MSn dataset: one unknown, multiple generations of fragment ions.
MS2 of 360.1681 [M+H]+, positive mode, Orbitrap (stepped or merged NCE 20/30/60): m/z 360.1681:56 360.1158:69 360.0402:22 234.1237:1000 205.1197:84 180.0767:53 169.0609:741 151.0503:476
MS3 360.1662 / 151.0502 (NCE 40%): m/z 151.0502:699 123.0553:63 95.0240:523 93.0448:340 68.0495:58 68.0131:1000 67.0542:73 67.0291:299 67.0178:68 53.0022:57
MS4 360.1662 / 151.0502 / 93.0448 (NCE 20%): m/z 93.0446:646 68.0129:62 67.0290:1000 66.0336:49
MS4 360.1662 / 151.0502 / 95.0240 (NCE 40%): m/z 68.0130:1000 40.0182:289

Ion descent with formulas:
C17H22N5O4+, minus C10H15N3O2 gives C7H7N2O2+, minus C2H2O2 gives C5H5N2+
C17H22N5O4+, minus C10H15N3O2 gives C7H7N2O2+, minus C3H4O gives C4H3N2O+
- Determine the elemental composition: C17H21N5O4
- Proposed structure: N1(C(=O)c2cc3n(n2)CCCO3)CCCC(Oc2cncc(OC)n2)C1
